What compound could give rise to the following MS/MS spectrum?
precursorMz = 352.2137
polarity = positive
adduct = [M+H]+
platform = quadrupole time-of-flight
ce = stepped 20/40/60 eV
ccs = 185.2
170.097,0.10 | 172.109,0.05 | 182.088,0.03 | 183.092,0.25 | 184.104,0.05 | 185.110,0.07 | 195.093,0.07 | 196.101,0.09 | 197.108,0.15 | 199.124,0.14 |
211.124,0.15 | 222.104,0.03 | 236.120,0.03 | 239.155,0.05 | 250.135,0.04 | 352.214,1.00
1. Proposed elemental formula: C20H25N5O
2. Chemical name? 3-ethyl-4-[(3S,4S)-3-methoxy-4-(1-methyl-1H-1,2,3-triazol-4-yl)pyrrolidin-1-yl]-2-methylquinoline
3. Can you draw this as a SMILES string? CCc1c(C)nc2ccccc2c1N1CC(OC)C(c2cn(C)nn2)C1
